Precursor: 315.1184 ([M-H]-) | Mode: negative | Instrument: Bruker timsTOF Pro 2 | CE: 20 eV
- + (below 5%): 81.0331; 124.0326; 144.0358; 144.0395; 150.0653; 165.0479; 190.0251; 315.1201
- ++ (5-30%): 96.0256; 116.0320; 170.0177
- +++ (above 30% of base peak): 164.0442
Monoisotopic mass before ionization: 316.1259. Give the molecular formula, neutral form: C12H15F3N6O. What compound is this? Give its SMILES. Cc1nn(C)c(C)c1NC(=O)Nc1ccn(CC(F)(F)F)n1. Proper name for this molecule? 1-[1-(2,2,2-trifluoroethyl)-1H-pyrazol-3-yl]-3-(1,3,5-trimethyl-1H-pyrazol-4-yl)urea.
